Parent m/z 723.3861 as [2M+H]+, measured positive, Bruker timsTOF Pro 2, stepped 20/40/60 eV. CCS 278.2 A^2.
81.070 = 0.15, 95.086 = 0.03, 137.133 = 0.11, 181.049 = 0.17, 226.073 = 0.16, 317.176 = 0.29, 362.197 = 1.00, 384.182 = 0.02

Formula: C20H27NO5
Smiles: COc1cc(C(=O)OC2CC3CC(C2C)C3(C)C)ccc1OCC(N)=O
